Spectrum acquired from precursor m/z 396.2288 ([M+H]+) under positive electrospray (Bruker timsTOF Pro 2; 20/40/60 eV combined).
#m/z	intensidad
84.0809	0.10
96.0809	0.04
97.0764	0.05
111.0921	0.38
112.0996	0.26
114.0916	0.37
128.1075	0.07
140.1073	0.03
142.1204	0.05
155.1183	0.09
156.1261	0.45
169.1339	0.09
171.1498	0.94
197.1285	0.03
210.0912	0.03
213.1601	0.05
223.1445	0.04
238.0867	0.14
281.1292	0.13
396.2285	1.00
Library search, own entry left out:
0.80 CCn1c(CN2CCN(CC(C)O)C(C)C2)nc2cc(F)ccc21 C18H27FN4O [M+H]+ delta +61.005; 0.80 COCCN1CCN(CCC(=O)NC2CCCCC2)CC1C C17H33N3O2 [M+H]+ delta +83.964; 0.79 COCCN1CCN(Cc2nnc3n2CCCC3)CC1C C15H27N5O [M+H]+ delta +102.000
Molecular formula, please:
C23H29N3O3
Assign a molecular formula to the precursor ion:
C23H30N3O3+
Molecular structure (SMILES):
COc1ccc2ccccc2c1-c1cc(CN2CCN(CC(C)O)CC2C)on1
